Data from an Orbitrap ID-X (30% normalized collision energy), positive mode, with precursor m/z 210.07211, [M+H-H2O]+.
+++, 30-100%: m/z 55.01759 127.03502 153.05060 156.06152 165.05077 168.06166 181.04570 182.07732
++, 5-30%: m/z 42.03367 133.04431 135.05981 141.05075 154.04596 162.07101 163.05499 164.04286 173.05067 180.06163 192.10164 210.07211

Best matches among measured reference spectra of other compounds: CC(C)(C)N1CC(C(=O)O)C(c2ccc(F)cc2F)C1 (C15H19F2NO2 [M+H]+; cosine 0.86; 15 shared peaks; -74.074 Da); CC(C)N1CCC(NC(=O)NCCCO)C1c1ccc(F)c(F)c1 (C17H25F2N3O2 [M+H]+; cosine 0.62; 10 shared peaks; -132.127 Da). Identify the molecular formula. C11H11F2NO2. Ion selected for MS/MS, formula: C11H10F2NO+. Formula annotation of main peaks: 182.07732 C10H10F2N+, 181.04570 C10H7F2O+, 168.06166 C9H8F2N+, 165.05077 C10H7F2+, 156.06152 C8H8F2N+, 153.05060 C9H7F2+, 127.03502 C7H5F2+, 55.01759 C3H3O+. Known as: (3S,4R)-4-(2,4-DIFLUOROPHENYL)PYRROLIDINE-3-CARBOXYLIC ACID. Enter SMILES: O=C(O)C1CNCC1c1ccc(F)cc1F.
